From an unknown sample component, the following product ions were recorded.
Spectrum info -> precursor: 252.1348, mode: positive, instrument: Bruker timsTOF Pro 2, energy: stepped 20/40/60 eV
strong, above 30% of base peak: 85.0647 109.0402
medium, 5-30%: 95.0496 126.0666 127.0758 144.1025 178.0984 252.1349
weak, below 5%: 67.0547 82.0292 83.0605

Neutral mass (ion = [M+H]+): 252.1348 - 1.0073 = 251.1275 Da.
10 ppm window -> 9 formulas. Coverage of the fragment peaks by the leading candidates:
C12H17N3O3 +2.1 ppm, 100%
C10H22NO4P -4.5 ppm, 94%
C10H14FN7 -7.8 ppm, 84%
Under C12H17N3O3, m/z 83.0605 reads as C4H7N2+; under C10H22NO4P it has no valid formula.
Formula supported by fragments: C12H17N3O3, +2.1 ppm, RDBE 6.
Fragment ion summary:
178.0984 C9H12N3O+, loss of C3H6O2
144.1025 C7H14NO2+, loss of C5H4N2O
127.0758 C7H11O2+, loss of C5H7N3O
126.0666 C5H8N3O+, loss of C7H10O2
109.0402 C5H5N2O+, loss of C7H13NO2
95.0496 C6H7O+, loss of C6H11N3O2
85.0647 C5H9O+, loss of C7H9N3O2
Fragment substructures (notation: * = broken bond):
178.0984 *C(NC(=O)c1cn[nH]c1C)C1CC1
144.1025 *NC(CC(=O)OC)C1CC1
127.0758 *C(CC(=O)OC)C1CC1
126.0666 *NC(=O)c1cn[nH]c1C
This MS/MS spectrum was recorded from C1CC1C(CC(=O)OC)NC(=O)c1cn[nH]c1C, which has the formula C12H17N3O3.
